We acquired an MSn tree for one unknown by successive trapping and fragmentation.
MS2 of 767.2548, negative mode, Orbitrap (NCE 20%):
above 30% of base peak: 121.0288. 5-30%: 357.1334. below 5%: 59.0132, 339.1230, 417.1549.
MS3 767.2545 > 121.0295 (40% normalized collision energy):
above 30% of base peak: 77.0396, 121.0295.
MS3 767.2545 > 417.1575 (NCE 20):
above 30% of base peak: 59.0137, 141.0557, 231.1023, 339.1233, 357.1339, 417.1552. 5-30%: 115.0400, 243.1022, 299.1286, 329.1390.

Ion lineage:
C39H43O16- -(C32H38O14)-> C7H5O2-
Which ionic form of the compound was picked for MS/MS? [M+HCOO]-. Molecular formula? C38H42O14. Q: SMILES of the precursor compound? C=C1C(OC(=O)c2ccccc2)C(O)C(=O)C(C)(C)C2OC2C(C)C(=O)C2(OC(C)=O)C(C1OC(=O)c1ccccc1)C(OC(C)=O)C(C)(O)C2O. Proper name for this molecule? Kansuinine B. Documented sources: Euphorbia kansui.
